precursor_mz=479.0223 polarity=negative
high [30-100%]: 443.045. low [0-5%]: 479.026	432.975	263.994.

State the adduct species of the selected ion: [M+Cl]-. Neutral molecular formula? C17H15F3N4O3S2. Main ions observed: 443.045 C17H14F3N4O3S2-. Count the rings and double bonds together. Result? 11. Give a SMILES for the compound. Cc1nnc2sc(C(=O)NCc3ccc(S(=O)(=O)C(F)(F)F)cc3)c(N)c2c1C. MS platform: Orbitrap ID-X. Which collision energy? NCE 15.
